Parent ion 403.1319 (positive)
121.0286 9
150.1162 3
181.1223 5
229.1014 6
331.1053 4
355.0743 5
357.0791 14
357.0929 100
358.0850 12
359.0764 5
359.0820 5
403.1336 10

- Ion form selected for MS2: [M+H]+
- Deduce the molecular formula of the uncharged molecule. C20H22N2O5S
- Annotate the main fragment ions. 359.0820 C18H17NO5S+; 357.0929 C18H17N2O4S+; 355.0743 C18H15N2O4S+; 121.0286 C7H5O2+
- SMILES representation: C(=O)(Nc1ccc(C(=O)OCC)cc1)c1cccc(S(=O)(=O)N2CCCC2)c1
- Which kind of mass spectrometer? Bruker timsTOF Pro 2
- CE: 20 eV
- Collision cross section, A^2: 191.2
